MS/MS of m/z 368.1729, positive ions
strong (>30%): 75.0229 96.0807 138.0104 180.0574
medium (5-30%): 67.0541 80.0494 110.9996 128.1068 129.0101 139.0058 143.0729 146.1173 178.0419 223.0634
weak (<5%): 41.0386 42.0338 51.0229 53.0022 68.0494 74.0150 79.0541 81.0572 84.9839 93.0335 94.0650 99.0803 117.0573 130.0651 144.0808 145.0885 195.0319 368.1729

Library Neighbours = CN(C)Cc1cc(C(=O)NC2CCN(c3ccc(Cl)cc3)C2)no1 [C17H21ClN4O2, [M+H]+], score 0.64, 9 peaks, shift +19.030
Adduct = [M+H]+
Neutral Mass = 367.1663
Candidate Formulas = C16H28ClF2N3S (-1.2 ppm), C18H26ClN3O3 (-1.8 ppm), C10H23FN9O3P (+2.9 ppm), C11H25N7O5S (+5.0 ppm); 30 CHNOPSFCl formulas within 5 ppm
Formula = C18H26ClN3O3
Smiles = COCC1(O)CCN(C(=O)NC2CCN(c3cccc(Cl)c3)C2)CC1
Instrument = Orbitrap ID-X, MSn scans merged into one pseudo-MS2
Collision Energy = merged NCE 20/30/40/60
